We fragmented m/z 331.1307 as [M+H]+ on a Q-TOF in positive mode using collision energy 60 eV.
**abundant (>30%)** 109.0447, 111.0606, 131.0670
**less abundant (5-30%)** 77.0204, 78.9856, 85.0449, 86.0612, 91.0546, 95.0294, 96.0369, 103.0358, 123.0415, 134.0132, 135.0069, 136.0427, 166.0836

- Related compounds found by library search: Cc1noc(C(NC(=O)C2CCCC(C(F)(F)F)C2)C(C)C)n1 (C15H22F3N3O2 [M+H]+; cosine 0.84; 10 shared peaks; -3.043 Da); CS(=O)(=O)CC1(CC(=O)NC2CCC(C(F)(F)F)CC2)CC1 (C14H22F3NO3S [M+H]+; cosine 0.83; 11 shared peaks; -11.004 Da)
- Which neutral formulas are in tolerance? C15H15FN6O2 (-1.9 ppm), C12H21F3N2O3S (+2.8 ppm), C22H18O3 (-6.6 ppm), C15H24ClN2O2P (-9.0 ppm); 62 CHNOPSFCl formulas within 10 ppm
- Empirical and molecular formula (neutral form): C12H21F3N2O3S
- Major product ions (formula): 131.0670 C7H9F2+; 111.0606 C7H8F+; 109.0447 C7H6F+
- Enter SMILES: CC(C)(NS(C)(=O)=O)C(=O)NC1CCC(C(F)(F)F)CC1
- Give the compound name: 2-methanesulfonamido-2-methyl-N-[4-(trifluoromethyl)cyclohexyl]propanamide
